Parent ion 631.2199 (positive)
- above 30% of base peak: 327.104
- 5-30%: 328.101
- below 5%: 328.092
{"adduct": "[2M+Na]+", "neutral_mass": "304.1147", "formula": "C12H15F3N4O2", "precursor_ion": "C24H30F6N8NaO4+", "instrument": "Bruker timsTOF Pro 2", "collision_energy": "40 eV", "ccs": "237.0"}
